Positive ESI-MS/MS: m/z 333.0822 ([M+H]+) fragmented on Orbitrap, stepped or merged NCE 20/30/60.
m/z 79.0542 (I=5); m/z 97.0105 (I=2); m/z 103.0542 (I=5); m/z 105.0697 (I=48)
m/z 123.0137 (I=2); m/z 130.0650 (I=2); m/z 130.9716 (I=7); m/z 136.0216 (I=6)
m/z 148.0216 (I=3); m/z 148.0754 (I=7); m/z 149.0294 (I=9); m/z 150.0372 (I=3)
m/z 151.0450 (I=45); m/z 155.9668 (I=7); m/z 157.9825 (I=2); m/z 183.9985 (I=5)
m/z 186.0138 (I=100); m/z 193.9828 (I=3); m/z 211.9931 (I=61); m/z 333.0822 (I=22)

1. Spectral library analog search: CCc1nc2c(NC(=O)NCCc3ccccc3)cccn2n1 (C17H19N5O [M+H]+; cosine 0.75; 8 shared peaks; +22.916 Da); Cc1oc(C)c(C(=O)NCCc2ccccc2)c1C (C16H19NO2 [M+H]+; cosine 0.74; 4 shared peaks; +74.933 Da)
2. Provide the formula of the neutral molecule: C17H17ClN2OS
3. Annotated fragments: 211.9931 C9H7ClNOS+; 186.0138 C8H9ClNS+; 155.9668 C6H3ClNS+; 151.0450 C8H9NS+; 149.0294 C8H7NS+; 148.0754 C9H10NO+; 136.0216 C7H6NS+; 105.0697 C8H9+
4. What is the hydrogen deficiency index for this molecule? 10
5. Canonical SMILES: CCn1c(C(=O)NCCc2ccccc2)cc2sc(Cl)cc21
